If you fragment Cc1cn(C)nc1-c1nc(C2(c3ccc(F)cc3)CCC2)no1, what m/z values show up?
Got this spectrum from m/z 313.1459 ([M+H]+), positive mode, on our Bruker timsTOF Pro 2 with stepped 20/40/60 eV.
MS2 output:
strong (>30%): 109.0453 [C7H6F+] 121.0453 [C8H6F+] 123.0557 [C6H7N2O+] 149.0767 [C10H10F+]
medium (5-30%): 101.0392 129.0703 [C10H9+] 134.0530 [C9H7F+] 174.0718
